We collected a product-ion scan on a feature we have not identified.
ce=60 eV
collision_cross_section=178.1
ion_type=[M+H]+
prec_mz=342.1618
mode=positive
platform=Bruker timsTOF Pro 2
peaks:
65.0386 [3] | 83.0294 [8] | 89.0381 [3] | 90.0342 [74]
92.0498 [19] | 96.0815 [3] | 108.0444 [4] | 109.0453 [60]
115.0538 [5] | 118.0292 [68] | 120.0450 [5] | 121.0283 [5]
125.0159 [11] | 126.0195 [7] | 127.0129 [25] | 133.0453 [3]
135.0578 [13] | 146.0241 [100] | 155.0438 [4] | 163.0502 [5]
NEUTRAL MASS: 341.1540
PRECURSOR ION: C19H21FN3O2+
FRAGMENTS: 163.0502 C8H7N2O2+, 146.0241 C8H4NO2+, 118.0292 C7H4NO+, 115.0538 C9H7+, 109.0453 C7H6F+, 108.0444 C6H6NO+, 92.0498 C6H6N+, 90.0342 C6H4N+
DIAGNOSTIC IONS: 109.0453 = fluorobenzyl
FORMULA: C19H20FN3O2
RDBE: 11
GROUPS: amide, urea, benzene ring, pyrrolidine, aryl fluoride
SMILES: N1(C(=O)c2cccc(NC(N)=O)c2)CCCC1Cc1ccc(F)cc1
